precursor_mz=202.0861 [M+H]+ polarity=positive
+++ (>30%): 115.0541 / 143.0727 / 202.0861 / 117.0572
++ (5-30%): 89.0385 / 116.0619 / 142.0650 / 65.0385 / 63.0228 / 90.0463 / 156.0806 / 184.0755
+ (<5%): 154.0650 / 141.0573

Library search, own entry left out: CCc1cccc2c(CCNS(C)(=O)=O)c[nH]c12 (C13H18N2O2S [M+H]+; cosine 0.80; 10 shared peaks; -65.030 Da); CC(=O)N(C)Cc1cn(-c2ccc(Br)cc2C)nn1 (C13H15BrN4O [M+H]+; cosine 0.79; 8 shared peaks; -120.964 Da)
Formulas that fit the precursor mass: C12H11NO2 (-0.8 ppm), C4H13ClFN5O (-2.2 ppm), C7H12ClN5 (+3.5 ppm), C5H11N7S (-4.2 ppm)
What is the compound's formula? C12H11NO2
Interpreted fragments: 184.0755 C12H10NO+, 156.0806 C11H10N+, 143.0727 C10H9N+, 142.0650 C10H8N+
Count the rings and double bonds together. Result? 8
Suggested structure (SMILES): O=C(O)CCc1cnc2ccccc2c1
Compound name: 3-(QUINOLIN-3-YL)PROPANOIC ACID
Instrument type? Orbitrap ID-X, MSn scans merged into one pseudo-MS2
Which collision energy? NCE 20/40/45/60 merged
